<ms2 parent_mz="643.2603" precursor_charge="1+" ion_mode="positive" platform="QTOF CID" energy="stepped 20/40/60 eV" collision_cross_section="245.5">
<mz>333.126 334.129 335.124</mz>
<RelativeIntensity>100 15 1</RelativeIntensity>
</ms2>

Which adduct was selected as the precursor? [2M+Na]+
Proposed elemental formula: C15H22N2O3S
Calculated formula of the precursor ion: C30H44N4NaO6S2+
